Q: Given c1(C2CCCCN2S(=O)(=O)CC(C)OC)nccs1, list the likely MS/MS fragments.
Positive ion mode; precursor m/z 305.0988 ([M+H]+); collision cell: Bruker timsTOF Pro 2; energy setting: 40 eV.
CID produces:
73.0649 | 38 <C4H9O+>; 78.9849 | 26 <CH3O2S+>; 82.0653 | 20 <C5H8N+>; 84.0811 | 100 <C5H10N+>;
86.0061 | 74 <C3H4NS+>; 99.0139 | 19 <C4H5NS+>; 112.0218 | 44 <C5H6NS+>; 124.0218 | 19 <C6H6NS+>;
124.1122 | 21; 137.0282 | 19 <C4H9O3S+>; 138.0375 | 54 <C7H8NS+>; 139.0348 | 35;
150.0376 | 20 <C8H8NS+>; 152.0536 | 53 <C8H10NS+>; 167.0640 | 55 <C8H11N2S+>; 188.0746 | 18 <C8H14NO2S+>
